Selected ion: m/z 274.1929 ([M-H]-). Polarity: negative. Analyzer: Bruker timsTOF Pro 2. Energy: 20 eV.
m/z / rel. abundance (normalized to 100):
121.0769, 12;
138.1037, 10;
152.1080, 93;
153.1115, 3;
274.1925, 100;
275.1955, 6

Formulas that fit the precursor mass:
C16H25N3O (+1.5 ppm), C13H26FN3O2 (-2.6 ppm), C14H30NO2P (-4.5 ppm), C15H30ClNO (-5.1 ppm), C9H22FN9 (+7.1 ppm)
Give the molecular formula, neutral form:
C16H25N3O
Groups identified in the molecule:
amide, imidazole
Which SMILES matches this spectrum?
CC(C)C(NC(=O)CC1CC2CCC1C2)c1ncc[nH]1
Give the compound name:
2-{bicyclo[2.2.1]heptan-2-yl}-N-[(1S)-1-(1H-imidazol-2-yl)-2-methylpropyl]acetamide
